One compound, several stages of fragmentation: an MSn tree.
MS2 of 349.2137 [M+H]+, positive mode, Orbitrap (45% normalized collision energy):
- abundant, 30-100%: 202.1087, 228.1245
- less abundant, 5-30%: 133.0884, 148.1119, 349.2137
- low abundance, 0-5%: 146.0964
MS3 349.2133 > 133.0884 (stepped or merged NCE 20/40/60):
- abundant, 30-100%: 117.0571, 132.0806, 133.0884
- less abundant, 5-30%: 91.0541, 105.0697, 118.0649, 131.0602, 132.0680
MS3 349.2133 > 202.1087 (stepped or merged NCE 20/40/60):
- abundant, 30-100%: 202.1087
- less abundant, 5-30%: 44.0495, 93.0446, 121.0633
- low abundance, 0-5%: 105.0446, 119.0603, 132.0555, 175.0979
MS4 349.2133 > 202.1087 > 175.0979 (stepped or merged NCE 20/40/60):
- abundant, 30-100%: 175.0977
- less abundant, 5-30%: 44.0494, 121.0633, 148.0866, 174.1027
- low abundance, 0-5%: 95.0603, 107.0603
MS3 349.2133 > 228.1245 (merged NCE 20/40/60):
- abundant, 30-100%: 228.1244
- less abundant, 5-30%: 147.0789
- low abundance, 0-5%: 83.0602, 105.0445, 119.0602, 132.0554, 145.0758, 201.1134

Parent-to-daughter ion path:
C20H25N6+ -(C11H14N5)-> C9H11N+
C20H25N6+ -(C10H13N)-> C10H12N5+ -(CHN)-> C9H11N4+
C20H25N6+ -(C8H11N)-> C12H14N5+
1. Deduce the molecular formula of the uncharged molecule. C20H24N6
2. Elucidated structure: Cc1cnn(-c2cc(N3CCN(c4cccc(C)c4C)CC3)ncn2)c1
